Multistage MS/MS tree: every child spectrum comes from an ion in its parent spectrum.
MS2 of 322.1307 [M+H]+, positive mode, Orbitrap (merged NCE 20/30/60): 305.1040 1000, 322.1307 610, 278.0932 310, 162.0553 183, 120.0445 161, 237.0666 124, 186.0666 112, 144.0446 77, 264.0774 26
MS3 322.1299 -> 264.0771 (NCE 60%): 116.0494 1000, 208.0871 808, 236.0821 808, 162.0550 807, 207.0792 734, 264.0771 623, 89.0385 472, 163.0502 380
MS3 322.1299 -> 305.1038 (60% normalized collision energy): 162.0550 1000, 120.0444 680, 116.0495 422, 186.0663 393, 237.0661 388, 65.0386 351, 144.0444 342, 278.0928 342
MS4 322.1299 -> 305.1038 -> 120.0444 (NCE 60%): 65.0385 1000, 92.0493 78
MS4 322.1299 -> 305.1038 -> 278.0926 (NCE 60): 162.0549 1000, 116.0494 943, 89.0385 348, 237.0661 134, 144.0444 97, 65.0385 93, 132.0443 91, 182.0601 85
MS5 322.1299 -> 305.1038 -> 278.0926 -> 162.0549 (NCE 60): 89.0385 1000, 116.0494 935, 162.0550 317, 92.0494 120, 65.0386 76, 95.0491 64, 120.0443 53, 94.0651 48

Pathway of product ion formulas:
C17H16N5O2+ -(C2H6N2)-> C15H10N3O2+
C17H16N5O2+ -(H3N)-> C17H13N4O2+ -(C10H7N3O)-> C7H6NO+
C17H16N5O2+ -(H3N)-> C17H13N4O2+ -(CHN)-> C16H12N3O2+
- Elemental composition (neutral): C17H15N5O2
- What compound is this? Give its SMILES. c1cccc(C(N)=O)c1Nc1ccnc(Nc2cccc(O)c2)n1
